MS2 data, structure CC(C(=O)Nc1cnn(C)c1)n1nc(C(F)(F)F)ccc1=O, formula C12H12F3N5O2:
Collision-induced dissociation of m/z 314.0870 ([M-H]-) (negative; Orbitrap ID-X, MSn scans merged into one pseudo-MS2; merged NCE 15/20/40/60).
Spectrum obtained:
Large (>30%) at m/z 149.0093 / 191.0429.
Medium (5-30%) at m/z 129.0032 / 41.9983 [CNO-] / 68.9956 [CF3-] / 121.0408 [C6H5N2O-].
Small (<5%) at m/z 151.0314 [C7H4FN2O-] / 79.0063 [C4HNO-] / 130.0110 [C5H2F2NO-] / 148.0382.
